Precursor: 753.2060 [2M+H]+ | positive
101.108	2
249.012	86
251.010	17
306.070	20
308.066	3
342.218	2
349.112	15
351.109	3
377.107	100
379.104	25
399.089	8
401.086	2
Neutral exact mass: 376.0990
What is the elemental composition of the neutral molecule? C19H18ClFN2O3
Main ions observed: 349.112 C18H19ClFN2O2+
Assigned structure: CC1C(=O)NCCCN1C(=O)c1cc(Cl)ccc1Oc1ccc(F)cc1
Which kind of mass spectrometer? Bruker timsTOF Pro 2
Which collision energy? stepped 20/40/60 eV
Collision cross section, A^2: 262.3
